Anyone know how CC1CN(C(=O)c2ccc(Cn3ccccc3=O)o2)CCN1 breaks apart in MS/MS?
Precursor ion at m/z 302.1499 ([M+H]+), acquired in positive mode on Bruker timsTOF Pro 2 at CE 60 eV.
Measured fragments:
Peak m/z|Int.|assignment
80.0498|236|C5H6N+
81.0338|998|C5H5O+
82.0532|169|C4H6N2+
97.0763|1000|C5H9N2+
98.0838|161|C5H10N2+
99.0920|178|C5H11N2+
108.0447|297|C6H6NO+
109.0288|153|C6H5O2+
